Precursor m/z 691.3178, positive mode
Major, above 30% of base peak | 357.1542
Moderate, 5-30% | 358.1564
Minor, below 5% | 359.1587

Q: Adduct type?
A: [2M+Na]+
Q: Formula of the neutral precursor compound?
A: C16H22N4O4
Q: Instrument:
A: Bruker timsTOF Pro 2
Q: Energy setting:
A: 60 eV
Q: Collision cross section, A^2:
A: 256.3
